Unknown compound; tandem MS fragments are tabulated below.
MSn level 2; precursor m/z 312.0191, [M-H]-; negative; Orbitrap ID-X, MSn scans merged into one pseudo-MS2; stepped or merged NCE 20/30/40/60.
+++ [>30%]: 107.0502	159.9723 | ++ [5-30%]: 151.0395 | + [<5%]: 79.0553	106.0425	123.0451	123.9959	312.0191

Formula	C14H13Cl2NO3
Smiles	O=C(O)C1CC=CCC1C(=O)Nc1cc(Cl)ccc1Cl
